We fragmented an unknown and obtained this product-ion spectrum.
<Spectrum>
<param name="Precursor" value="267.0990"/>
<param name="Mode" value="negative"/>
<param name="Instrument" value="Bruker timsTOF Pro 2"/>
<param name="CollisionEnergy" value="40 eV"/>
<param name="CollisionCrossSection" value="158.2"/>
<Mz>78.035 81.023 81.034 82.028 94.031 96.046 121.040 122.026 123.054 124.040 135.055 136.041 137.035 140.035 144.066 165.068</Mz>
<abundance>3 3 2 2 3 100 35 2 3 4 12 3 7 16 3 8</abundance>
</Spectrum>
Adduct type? [M-H]-
Proposed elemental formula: C12H16N2O5
Connectivity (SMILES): O=C(c1c(C)noc1C)N1CCOC(C)(C(=O)O)C1
Name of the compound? 4-(3,5-dimethyl-1,2-oxazole-4-carbonyl)-2-methylmorpholine-2-carboxylic acid
